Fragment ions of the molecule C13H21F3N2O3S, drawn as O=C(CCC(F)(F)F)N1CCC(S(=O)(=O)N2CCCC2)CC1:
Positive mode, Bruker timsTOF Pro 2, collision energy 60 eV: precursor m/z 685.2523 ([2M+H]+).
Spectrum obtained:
84.0815=50, 136.0429=5, 148.0412=6, 180.0646=3, 208.0950=100
